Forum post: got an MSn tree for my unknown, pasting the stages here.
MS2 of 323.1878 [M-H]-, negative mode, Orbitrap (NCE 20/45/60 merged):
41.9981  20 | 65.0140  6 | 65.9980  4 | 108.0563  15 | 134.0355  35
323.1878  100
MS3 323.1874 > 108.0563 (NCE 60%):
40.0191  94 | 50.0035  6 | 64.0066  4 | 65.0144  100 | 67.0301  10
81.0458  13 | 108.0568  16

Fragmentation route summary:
C19H23N4O- -(C14H17NO)-> C5H6N3-
Question: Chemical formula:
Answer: C19H24N4O
Question: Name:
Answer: N-(3-methylpyridazin-4-yl)-4-(2-phenylethyl)piperidine-1-carboxamide
Question: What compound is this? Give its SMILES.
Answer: Cc1nnccc1NC(=O)N1CCC(CCc2ccccc2)CC1
